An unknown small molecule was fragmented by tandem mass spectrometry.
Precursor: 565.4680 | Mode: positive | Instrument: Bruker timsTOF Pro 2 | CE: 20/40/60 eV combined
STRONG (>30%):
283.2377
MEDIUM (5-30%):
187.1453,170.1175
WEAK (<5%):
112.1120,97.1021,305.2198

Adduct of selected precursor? [2M+H]+. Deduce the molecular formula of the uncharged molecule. C16H30N2O2. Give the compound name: 1-[3-(1-aminoethyl)piperidin-1-yl]-2-[(2-methylcyclohexyl)oxy]ethan-1-one. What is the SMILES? C1(C)CCCCC1OCC(=O)N1CCCC(C(C)N)C1.
